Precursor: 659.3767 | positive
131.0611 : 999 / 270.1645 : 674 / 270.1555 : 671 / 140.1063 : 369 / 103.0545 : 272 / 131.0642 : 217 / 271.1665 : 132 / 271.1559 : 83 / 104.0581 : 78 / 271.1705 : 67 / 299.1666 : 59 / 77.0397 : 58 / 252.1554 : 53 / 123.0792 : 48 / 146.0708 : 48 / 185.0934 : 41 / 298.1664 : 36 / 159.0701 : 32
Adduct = [2M+H]+
Formula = C17H23N5O2
Fragments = 298.1664 C16H20N5O+; 159.0701 C10H9NO+; 140.1063 C8H14NO+; 123.0792 C8H11O+; 103.0545 C8H7+; 77.0397 C6H5+
Smiles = COC1CCC(CC(=O)NCc2ccc(-c3nnn[nH]3)cc2)CC1
Name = 2-(4-methoxycyclohexyl)-N-{[4-(1H-1,2,3,4-tetrazol-5-yl)phenyl]methyl}acetamide
Instrument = Bruker timsTOF Pro 2
Collision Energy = 60 eV
Ccs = 252.4
